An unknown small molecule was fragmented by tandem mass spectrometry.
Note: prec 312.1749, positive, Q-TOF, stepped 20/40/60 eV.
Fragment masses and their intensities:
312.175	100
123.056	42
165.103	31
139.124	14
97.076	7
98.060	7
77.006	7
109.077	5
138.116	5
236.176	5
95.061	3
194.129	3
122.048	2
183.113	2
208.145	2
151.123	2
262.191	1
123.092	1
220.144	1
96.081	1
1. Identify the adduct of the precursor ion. [M+H]+
2. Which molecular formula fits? C15H25N3O2S
3. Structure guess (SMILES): CCCn1nc(C)c(C(=O)N2CCS(=O)C(C)(C)C2)c1C
